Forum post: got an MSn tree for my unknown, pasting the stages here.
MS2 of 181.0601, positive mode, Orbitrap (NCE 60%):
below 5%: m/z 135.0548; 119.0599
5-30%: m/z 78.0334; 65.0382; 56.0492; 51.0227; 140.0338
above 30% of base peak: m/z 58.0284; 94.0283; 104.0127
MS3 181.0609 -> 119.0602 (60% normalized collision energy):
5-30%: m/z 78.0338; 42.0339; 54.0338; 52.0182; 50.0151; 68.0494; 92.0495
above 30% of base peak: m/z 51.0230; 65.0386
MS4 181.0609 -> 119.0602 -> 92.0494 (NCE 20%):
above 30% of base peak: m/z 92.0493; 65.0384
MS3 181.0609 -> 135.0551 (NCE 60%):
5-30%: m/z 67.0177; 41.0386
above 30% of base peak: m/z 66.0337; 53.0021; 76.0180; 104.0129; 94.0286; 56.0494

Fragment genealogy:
C8H9N2O3+ -(CH2O3)-> C7H7N2+ -(CHN)-> C6H6N+
C8H9N2O3+ -(CH2O2)-> C7H7N2O+
The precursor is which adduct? [M+H]+
Chemical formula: C8H8N2O3
Translate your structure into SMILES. CNC(=O)c1cccc(C(=O)O)n1
Can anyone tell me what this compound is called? 6-(methylcarbamoyl)pyridine-2-carboxylic acid
